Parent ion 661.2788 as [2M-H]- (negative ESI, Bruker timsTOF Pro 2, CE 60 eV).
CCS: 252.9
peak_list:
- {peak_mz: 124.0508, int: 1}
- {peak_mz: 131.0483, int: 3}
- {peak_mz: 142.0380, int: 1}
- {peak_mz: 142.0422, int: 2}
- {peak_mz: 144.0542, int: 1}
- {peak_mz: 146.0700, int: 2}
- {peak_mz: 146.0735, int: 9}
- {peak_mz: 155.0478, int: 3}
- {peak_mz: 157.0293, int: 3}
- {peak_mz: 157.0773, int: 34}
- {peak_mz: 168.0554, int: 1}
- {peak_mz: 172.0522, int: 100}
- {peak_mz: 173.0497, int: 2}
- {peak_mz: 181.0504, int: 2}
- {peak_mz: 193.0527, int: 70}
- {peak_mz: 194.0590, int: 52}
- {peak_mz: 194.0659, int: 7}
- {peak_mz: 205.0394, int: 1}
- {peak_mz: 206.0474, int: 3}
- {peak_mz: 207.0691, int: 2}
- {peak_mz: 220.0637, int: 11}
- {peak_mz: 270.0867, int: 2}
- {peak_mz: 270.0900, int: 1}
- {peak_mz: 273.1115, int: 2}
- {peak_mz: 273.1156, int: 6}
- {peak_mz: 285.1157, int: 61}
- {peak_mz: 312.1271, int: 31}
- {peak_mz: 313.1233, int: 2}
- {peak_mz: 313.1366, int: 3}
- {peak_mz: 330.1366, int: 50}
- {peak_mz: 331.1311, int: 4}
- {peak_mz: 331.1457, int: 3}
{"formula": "C19H17N5O", "fragments": "285.1157 C18H13N4-; 193.0527 C11H5N4-; 172.0522 C9H6N3O-", "rdbe": "14", "smiles": "CNc1ccc(C#N)cc1NC(=O)c1cnn(Cc2ccccc2)c1"}
